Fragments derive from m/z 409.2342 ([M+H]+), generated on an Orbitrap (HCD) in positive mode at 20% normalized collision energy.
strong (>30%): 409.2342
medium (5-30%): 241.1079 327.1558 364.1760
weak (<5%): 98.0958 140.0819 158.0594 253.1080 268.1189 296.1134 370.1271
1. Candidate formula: C22H28N6O2
2. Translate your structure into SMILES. Cc1cc2nn(CC(=O)N(C)C3CCCCC3)c(=O)n2c(Nc2ccccc2C)n1
